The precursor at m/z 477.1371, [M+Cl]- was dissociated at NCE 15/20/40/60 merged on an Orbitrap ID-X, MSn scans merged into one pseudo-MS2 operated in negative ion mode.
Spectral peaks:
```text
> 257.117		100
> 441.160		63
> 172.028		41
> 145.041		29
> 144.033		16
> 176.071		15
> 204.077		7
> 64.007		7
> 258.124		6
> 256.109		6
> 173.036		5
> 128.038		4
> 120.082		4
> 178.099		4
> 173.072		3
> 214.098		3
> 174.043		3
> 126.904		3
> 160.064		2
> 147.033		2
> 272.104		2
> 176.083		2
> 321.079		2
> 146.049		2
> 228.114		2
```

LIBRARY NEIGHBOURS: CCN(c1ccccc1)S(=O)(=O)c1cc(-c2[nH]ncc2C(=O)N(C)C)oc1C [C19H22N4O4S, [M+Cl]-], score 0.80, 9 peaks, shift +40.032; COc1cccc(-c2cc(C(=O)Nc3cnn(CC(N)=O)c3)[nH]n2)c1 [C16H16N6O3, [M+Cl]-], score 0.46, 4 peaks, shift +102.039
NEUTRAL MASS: 442.1675
FORMULA: C22H26N4O4S
NEUTRAL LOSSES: ClH (hydrogen chloride) to 441.160
RDBE: 12
GROUPS: amide, aniline nitrogen, sulfonamide, benzene ring, piperidine, furan, pyrazole
SMILES: Cc1ccc(N(C)S(=O)(=O)c2cc(-c3[nH]ncc3C(=O)N3CCCCC3)oc2C)cc1
NAME: N,2-DIMETHYL-N-(4-METHYLPHENYL)-5-[4-(PIPERIDINE-1-CARBONYL)-1H-PYRAZOL-5-YL]FURAN-3-SULFONAMIDE
